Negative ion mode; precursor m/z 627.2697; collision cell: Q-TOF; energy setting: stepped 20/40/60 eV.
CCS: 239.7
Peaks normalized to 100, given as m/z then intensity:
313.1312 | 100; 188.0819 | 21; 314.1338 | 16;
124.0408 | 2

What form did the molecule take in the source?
[2M-H]-
Molecule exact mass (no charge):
314.1379
Formula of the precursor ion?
C32H35N8O6-
Top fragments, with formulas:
313.1312 C16H17N4O3-; 188.0819 C10H10N3O-
m/z 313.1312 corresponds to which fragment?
C16H17N4O3-
Neutral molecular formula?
C16H18N4O3
How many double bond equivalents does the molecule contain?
10
Which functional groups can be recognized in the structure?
amide; pyridine; furan; pyrazole
Top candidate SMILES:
Cc1nc2c(c(C)c1CNC(=O)Cc1ccco1)c(=O)[nH]n2C
